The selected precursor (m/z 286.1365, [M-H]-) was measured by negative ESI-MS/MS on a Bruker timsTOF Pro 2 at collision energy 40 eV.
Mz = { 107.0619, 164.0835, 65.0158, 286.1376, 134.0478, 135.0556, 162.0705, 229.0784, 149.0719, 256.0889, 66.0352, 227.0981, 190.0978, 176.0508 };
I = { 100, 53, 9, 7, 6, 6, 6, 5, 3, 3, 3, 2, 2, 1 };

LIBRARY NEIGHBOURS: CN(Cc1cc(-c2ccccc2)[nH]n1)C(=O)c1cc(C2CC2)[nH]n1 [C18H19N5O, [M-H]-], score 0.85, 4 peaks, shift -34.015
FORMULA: C16H18FN3O
RDBE: 9
SMILES: CC(c1ccc(F)cc1)N(C)C(=O)c1cc(C2CC2)[nH]n1
NAME: 5-cyclopropyl-N-[1-(4-fluorophenyl)ethyl]-N-methyl-1H-pyrazole-3-carboxamide
